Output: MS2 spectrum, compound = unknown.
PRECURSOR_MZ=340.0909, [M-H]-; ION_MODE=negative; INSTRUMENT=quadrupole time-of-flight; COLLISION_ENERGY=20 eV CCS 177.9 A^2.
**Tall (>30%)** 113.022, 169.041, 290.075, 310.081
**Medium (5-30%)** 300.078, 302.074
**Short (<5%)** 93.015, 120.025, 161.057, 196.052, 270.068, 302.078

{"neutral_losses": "CH2O (formaldehyde) to 310.081", "formula": "C18H13F2N3O2", "smiles": "OCC(Nc1ncnc2c1oc1ccccc12)c1c(F)cccc1F"}
